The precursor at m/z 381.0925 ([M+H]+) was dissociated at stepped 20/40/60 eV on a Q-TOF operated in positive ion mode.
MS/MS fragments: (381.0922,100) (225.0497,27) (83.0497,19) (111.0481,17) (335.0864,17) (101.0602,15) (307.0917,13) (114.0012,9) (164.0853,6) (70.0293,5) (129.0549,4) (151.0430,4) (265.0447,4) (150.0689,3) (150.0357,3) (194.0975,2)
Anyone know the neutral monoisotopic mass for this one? 380.0842
Best-matching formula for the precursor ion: C17H18FN2O5S+
What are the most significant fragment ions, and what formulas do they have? 335.0864 C16H16FN2O3S+; 307.0917 C15H16FN2O2S+; 225.0497 C10H10FN2OS+; 101.0602 C5H9O2+; 83.0497 C5H7O+
Calculated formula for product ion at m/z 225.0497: C10H10FN2OS+
Can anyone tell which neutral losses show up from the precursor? CH2O2 (formic acid (or H2O + CO)) to 335.0864
Suggest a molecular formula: C17H17FN2O5S
What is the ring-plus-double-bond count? 10
Groups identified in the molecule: carboxylic acid; amide; benzene ring; thiazole; aryl fluoride
Structure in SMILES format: Cc1csc(Oc2ccc(NC(=O)C3CC(C)C(C(=O)O)O3)cc2F)n1
